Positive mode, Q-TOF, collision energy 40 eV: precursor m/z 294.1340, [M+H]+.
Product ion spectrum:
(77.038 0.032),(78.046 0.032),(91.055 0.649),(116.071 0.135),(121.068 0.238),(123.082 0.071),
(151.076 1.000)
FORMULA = C15H19NO5
SMILES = COc1cccc(OC)c1CC(=O)N1CCCC1C(=O)O
